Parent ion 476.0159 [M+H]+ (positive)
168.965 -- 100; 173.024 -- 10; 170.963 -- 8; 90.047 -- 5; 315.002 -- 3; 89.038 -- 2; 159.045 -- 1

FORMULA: C21H18BrNO5S
FRAGMENTS: 173.024 C10H5O3+, 168.965 C7H6Br+, 90.047 C7H6+
SMILES: O=C(c1cc2ccccc2oc1=O)N(Cc1cccc(Br)c1)C1CCS(=O)(=O)C1
INSTRUMENT: Bruker timsTOF Pro 2
COLLISION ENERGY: stepped 20/40/60 eV
CCS: 198.4
